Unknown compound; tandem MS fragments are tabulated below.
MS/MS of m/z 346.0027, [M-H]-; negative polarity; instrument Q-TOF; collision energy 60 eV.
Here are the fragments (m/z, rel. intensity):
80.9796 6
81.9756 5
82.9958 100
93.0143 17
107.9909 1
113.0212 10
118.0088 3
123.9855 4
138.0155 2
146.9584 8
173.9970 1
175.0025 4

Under [M-H]-, neutral M equals 346.0027 + 1.0073 = 347.0100 Da.
Of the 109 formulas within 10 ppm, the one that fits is C13H11F2NO4S2 (+0.6 ppm, RDBE 8).
Breaking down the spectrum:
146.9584 C4H3O2S2-, loss of C9H7F2NO2
113.0212 C6H3F2-, loss of C7H7NO4S2
93.0143 C6H2F-, loss of C7H8FNO4S2
82.9958 C4H3S-, loss of C9H7F2NO4S
80.9796 C4HS-, loss of C9H9F2NO4S
Which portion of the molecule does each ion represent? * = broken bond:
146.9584 *S(=O)(=O)c1cccs1
113.0212 *c1cc(F)ccc1F
82.9958 *c1cccs1
80.9796 *c1cccs1
Taken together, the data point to COC(=O)C(NS(=O)(=O)c1cccs1)c1cc(F)ccc1F (C13H11F2NO4S2).
